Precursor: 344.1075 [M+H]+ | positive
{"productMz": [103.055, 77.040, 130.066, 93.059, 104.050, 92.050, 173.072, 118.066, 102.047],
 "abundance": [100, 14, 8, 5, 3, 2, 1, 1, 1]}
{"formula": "C17H17N3O3S", "fragments": "130.066 C9H8N+; 93.059 C6H7N+; 77.040 C6H5+", "groups": "sulfonamide; benzene ring; pyridine", "smiles": "CS(=O)(=O)N(Cc1ccccn1)Cc1coc(-c2ccccc2)n1", "instrument": "Bruker timsTOF Pro 2", "collision_energy": "60 eV"}
